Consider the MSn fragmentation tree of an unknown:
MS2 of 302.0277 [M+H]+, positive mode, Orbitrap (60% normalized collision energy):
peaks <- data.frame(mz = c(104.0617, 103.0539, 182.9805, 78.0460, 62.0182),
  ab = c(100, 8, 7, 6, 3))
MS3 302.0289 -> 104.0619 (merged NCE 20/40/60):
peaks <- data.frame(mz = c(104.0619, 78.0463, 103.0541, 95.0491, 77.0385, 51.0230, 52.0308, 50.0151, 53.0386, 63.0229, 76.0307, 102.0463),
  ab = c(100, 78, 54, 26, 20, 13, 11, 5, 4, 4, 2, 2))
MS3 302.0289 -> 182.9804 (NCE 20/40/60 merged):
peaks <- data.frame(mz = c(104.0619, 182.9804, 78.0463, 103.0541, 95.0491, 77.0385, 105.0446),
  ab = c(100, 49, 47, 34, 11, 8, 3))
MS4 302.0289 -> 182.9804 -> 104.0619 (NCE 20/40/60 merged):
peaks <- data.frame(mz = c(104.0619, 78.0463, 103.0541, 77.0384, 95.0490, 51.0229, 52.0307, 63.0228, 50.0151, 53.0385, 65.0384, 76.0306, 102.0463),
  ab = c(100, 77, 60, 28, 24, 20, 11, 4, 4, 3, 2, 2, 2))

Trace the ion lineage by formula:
C14H13BrN3+ -(C6H5BrN3)-> C8H8+
C14H13BrN3+ -(C6H5N3)-> C8H8Br+ -(Br)-> C8H8+
- MolecularFormula: C14H12BrN3
- In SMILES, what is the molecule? N#Cc1cccnc1NCCc1ccc(Br)cc1
- Common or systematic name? 2-{[2-(4-bromophenyl)ethyl]amino}pyridine-3-carbonitrile
